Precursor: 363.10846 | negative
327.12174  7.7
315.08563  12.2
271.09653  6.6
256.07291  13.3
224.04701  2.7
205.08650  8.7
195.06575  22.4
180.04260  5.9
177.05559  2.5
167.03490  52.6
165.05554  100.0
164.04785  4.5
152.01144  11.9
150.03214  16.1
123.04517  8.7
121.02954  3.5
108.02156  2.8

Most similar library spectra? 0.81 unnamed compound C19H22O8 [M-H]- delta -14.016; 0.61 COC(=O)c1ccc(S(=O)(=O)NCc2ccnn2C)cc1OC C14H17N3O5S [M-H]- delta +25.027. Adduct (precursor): [M-H]-. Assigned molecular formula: C18H20O8. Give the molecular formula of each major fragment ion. 195.06575 C10H11O4-; 167.03490 C8H7O4-; 165.05554 C9H9O3-. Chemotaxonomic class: Benzenoids > Benzene and substituted derivatives > Diphenylethers. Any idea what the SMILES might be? COc1cc(C(=O)O)ccc1Oc1ccc(C(O)C(O)CO)cc1OC. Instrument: Orbitrap ID-X. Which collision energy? NCE 30.
